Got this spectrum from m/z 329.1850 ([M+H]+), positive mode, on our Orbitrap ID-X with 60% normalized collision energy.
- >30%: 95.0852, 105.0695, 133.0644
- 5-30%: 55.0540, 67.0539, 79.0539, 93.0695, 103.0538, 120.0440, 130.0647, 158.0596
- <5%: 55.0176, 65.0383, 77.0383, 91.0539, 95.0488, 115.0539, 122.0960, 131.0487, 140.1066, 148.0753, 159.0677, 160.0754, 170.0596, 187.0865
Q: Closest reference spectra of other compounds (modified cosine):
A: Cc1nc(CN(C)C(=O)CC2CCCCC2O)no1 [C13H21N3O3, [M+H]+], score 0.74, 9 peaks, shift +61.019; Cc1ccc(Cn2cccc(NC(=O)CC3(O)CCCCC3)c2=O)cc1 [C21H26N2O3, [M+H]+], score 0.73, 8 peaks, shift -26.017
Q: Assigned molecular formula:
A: C19H24N2O3
Q: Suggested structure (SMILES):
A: COCCC1(c2nc(C3CCOc4ccccc43)no2)CCCC1
